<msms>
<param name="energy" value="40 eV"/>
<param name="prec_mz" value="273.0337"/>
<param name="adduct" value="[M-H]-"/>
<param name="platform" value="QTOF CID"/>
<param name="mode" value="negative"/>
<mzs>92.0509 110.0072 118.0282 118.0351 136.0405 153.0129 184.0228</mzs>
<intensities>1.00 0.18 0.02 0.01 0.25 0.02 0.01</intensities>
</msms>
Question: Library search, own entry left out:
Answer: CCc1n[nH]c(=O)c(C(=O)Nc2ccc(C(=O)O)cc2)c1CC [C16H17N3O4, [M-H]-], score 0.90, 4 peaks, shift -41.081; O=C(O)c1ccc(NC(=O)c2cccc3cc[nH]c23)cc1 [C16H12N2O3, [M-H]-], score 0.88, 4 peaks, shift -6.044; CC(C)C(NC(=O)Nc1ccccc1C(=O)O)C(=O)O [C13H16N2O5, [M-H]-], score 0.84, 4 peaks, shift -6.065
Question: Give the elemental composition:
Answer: C13H10N2O3S
Question: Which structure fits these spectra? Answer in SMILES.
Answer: NC(=O)c1cccnc1Sc1ccc(C(=O)O)cc1
Question: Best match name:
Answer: 4-[(3-carbamoylpyridin-2-yl)sulfanyl]benzoic acid
